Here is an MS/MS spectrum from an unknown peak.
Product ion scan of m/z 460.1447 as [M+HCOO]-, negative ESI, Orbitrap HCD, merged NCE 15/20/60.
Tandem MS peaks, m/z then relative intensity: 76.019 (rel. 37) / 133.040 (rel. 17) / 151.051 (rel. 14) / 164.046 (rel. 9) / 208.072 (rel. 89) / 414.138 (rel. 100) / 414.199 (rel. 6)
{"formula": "C20H19F2N5O3", "smiles": "O=C(NC1CCN(c2ccc(F)cc2F)C1)c1cnc2c(c1)c(=O)n(C)c(=O)n2C"}
